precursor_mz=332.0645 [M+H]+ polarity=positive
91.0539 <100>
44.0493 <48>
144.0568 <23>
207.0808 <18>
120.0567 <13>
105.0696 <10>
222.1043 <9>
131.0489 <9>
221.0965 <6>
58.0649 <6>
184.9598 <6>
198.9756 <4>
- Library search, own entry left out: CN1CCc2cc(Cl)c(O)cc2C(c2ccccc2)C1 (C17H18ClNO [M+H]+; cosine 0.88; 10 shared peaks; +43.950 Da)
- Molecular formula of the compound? C17H18BrNO
- Fragment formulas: 207.0808 C15H11O+, 144.0568 C10H8O+, 120.0567 C8H8O+, 91.0539 C7H7+, 44.0493 C2H6N+
- Determine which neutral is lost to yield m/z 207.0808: C2H8BrN
- Can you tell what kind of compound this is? Organoheterocyclic compounds > Benzazepines
- Deduced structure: CN1CCc2cc(Br)c(O)cc2C(c2ccccc2)C1
- MS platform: Orbitrap ID-X
- CE: NCE 60
